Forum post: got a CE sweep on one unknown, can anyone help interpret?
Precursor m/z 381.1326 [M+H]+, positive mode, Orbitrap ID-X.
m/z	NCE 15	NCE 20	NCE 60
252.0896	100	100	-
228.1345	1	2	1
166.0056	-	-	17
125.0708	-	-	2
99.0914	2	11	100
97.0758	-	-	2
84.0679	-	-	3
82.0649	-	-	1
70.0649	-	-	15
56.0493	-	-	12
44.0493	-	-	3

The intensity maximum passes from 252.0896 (C12H15ClN3O+) at low energy to 99.0914 (C5H11N2+) at high energy.
1. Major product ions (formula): 252.0896 C12H15ClN3O+; 166.0056 C8H5ClNO+; 99.0914 C5H11N2+; 70.0649 C4H8N+; 56.0493 C3H6N+
2. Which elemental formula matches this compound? C17H21ClN4O4
3. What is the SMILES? CCOC(=O)CNC(=O)N1CCN(Cc2nc3ccc(Cl)cc3o2)CC1
4. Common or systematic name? ETHYL 2-({4-[(6-CHLORO-1,3-BENZOXAZOL-2-YL)METHYL]PIPERAZINE-1-CARBONYL}AMINO)ACETATE
